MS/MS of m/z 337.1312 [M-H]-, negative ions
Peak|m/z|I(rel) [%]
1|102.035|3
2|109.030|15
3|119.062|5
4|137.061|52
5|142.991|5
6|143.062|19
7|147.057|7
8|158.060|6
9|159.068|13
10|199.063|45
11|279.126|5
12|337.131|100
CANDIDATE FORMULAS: C18H18N4O3 (+1.7 ppm), C16H23N2O4P (-3.2 ppm), C15H22ClF3N2O (+3.6 ppm), C12H19N8O2P (+4.8 ppm); 26 CHNOPSFCl formulas within 5 ppm
FORMULA: C18H18N4O3
PRECURSOR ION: C18H17N4O3-
FRAGMENTS: 279.126 C16H15N4O-; 199.063 C10H7N4O-; 159.068 C8H7N4-; 147.057 C8H7N2O-; 143.062 C9H7N2-; 137.061 C8H9O2-; 119.062 C7H7N2-; 109.030 C6H5O2-
SMILES: CCOc1ccccc1OCC(=O)NN=C1N=C(N)c2ccccc21
INSTRUMENT: Orbitrap ID-X
COLLISION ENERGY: 20% (normalized)
